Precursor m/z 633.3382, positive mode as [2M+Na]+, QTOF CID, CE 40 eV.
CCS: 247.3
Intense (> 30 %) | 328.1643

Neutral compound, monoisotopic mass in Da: 305.1739
Molecular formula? C16H23N3O3
